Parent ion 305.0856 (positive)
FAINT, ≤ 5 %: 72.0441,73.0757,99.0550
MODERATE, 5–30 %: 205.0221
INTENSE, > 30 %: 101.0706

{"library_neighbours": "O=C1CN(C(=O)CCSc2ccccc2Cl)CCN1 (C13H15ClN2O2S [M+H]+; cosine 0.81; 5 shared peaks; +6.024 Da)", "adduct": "[M+H]+", "neutral_mass": "304.0783", "candidate_formulas": "C11H11F3N4O3 (0.0 ppm), C9H13F5N4S (+0.7 ppm), C9H22ClN2O3PS (+2.0 ppm), C9H16N6O2S2 (+2.3 ppm); 29 CHNOPSFCl formulas within 5 ppm", "formula": "C11H11F3N4O3", "smiles": "O=C1CN(C(=O)Nc2cc(C(F)(F)F)c[nH]c2=O)CCN1", "instrument": "Orbitrap ID-X", "collision_energy": "NCE 20"}
